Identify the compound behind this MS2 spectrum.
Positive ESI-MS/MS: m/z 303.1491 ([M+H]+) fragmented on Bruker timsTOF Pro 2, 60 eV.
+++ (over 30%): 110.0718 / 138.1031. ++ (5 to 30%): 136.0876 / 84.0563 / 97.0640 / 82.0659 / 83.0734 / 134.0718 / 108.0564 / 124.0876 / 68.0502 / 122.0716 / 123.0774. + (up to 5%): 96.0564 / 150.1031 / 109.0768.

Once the [M+H]+ adduct is accounted for, M = 303.1491 - 1.0073 = 302.1418 Da.
For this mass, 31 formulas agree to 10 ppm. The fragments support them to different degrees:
C10H16F2N8O +1.0 ppm, 100%
C12H20ClFN6 -1.2 ppm, 100%
C12H22N4O3S +1.9 ppm, 100%
C13H15FN8 +4.8 ppm, 100%
Fragment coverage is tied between C12H22N4O3S and C13H15FN8; the assignment is C12H22N4O3S (+1.9 ppm, RDBE 4).
How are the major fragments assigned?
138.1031 C7H12N3+, loss of C5H11NO3S
136.0876 C7H10N3+, loss of C5H13NO3S
134.0718 C7H8N3+, loss of C5H15NO3S
124.0876 C6H10N3+, loss of C6H13NO3S
110.0718 C5H8N3+, loss of C7H15NO3S
108.0564 C5H6N3+, loss of C7H17NO3S
84.0563 C3H6N3+, loss of C9H17NO3S
83.0734 C5H9N+, loss of C7H14N3O3S
82.0659 C5H8N+, loss of C7H15N3O3S
Bond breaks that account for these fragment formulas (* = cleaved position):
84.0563 *c1nncn1C
83.0734 *C1CCCN(*)C1
82.0659 *C1CCCN(*)C1
Everything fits COC(C)CS(=O)(=O)N1CCCC(c2nncn2C)C1, a C12H22N4O3S molecule.
